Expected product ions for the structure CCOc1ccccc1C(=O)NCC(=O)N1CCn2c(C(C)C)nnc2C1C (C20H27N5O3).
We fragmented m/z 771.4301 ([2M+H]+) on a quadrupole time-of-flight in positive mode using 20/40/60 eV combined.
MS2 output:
strong (>30%): 386.2185 [C20H28N5O3+]
medium (5-30%): 149.0604 [C9H9O2+] 181.1449 [C9H17N4+]
weak (<5%): 121.0657 [C8H9O+] 206.0812 [C11H12NO3+]
Collision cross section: 262.1
